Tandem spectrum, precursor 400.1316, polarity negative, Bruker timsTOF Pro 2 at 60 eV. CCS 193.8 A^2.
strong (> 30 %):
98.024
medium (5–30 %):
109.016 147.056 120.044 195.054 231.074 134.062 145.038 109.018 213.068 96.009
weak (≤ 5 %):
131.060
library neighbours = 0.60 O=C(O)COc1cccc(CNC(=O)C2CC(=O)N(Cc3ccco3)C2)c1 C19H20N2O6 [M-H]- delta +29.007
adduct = [M+HCOO]-
neutral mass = 355.1332
formula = C19H18FN3O3
precursor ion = C20H19FN3O5-
smiles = N1(c2ccccc2F)CC(C(=O)NCc2cccc(C(N)=O)c2)CC1=O
